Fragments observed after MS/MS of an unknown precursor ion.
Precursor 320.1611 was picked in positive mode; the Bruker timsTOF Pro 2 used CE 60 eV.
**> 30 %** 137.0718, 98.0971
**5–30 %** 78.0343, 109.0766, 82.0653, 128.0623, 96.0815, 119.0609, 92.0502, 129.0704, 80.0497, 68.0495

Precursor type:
[M+H]+
What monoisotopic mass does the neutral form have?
319.1532
Proposed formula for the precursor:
C16H22N3O4+
Which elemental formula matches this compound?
C16H21N3O4
Which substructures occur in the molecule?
amide; lactam; methoxy; pyridine
Best-matching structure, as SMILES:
COC1CCCCN(CC(=O)N2CCOc3ncccc32)C1=O
